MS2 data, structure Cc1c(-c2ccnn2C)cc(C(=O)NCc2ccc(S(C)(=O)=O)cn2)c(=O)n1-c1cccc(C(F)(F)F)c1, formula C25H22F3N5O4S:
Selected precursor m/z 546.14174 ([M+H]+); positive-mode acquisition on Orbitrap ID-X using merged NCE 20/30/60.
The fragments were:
108.04446=7%
131.06052=4%
133.07611=3%
145.07622=10%
186.05275=9%
263.07919=3% (C14H10F3N2+)
292.10590=3% (C15H13F3N3+)
332.10071=6% (C17H13F3N3O+)
333.08505=4%
360.09550=17% (C18H13F3N3O2+)
378.10599=100%
546.14186=20% (C25H23F3N5O4S+)
